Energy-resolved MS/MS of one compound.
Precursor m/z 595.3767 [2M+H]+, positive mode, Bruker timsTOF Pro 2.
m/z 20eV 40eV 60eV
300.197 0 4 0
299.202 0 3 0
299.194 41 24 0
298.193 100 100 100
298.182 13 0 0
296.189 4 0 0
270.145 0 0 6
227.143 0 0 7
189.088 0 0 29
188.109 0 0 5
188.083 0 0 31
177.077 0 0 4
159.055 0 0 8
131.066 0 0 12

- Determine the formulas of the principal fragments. 298.193 C18H24N3O+, 188.083 C10H10N3O+
- what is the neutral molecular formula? C18H23N3O
- Structural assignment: N1(C(=O)c2cccc3ncn(C)c23)CC2(CCC2)C1C(C)C
